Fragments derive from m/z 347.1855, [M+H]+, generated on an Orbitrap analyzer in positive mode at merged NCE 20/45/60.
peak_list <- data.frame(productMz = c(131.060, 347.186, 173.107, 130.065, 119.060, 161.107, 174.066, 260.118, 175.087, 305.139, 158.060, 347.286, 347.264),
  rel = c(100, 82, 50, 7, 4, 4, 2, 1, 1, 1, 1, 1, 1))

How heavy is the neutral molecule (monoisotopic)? 346.1794. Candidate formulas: C13H26N6O3S (-1.4 ppm), C21H30S2 (-1.9 ppm), C21H22N4O (-3.3 ppm), C13H29ClF2N4S (+3.7 ppm), C21H27FOS (+4.5 ppm); 23 CHNOPSFCl formulas within 5 ppm. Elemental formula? C21H22N4O. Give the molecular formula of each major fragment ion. 173.107 C11H13N2+; 131.060 C8H7N2+; 130.065 C9H8N+. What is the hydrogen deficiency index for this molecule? 13. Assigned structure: CC(C)n1cnc2cc(CNC(=O)Cc3c[nH]c4ccccc34)ccc21. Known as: 2-(1H-INDOL-3-YL)-N-{[1-(PROPAN-2-YL)-1H-1,3-BENZODIAZOL-5-YL]METHYL}ACETAMIDE.
